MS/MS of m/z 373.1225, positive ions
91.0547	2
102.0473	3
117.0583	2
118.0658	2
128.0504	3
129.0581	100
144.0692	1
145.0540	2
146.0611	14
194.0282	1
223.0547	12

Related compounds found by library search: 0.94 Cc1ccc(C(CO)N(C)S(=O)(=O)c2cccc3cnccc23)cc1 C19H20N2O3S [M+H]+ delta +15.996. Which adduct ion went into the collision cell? [M+H]+. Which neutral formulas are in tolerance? C11H19ClF6N4O (+0.2 ppm), C19H20N2O4S (+2.3 ppm), C11H19ClF2N6O4 (+7.5 ppm), C15H22ClN4O3P (+9.2 ppm); 128 CHNOPSFCl formulas within 10 ppm. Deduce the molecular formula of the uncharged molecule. C19H20N2O4S. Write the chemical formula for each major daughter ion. 146.0611 C9H8NO+, 129.0581 C9H7N+, 128.0504 C9H6N+, 102.0473 C8H6+. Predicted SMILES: c1cc(OC)ccc1C(CO)N(C)S(=O)(=O)c1cccc2cnccc12. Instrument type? Bruker timsTOF Pro 2. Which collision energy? 60 eV. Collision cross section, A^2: 187.5.
